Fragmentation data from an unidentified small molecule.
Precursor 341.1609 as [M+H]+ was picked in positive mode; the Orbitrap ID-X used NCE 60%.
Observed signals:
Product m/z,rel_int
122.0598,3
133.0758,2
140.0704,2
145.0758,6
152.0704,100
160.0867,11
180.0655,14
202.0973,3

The [M+H]+ assignment implies a neutral mass of 341.1609 - 1.0073 = 340.1536 Da.
5 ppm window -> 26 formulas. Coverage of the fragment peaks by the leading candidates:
C18H20N4O3 +0.2 ppm, 100%
C13H21ClN8O +2.8 ppm, 100%
C15H21FN4O4 -3.1 ppm, 100%
C12H21N8O2P +3.3 ppm, 90%
Result: C18H20N4O3 (+0.2 ppm, RDBE 11). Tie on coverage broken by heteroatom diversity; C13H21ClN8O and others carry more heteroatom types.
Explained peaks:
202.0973 C11H12N3O+, loss of C7H9NO2
180.0655 C9H10NO3+, loss of C9H11N3
160.0867 C9H10N3+, loss of C9H11NO3
152.0704 C8H10NO2+, loss of C10H11N3O
145.0758 C9H9N2+, loss of C9H12N2O3
Which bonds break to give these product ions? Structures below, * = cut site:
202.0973 *CC(=O)NCc1nc2ccccc2n1C
180.0655 *C(=O)Cn1cc(OC)c(=O)cc1C
160.0867 *NCc1nc2ccccc2n1C
152.0704 *Cn1cc(OC)c(=O)cc1C
What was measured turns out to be c1cccc2nc(CNC(=O)Cn3cc(OC)c(=O)cc3C)n(C)c12, i.e. C18H20N4O3.
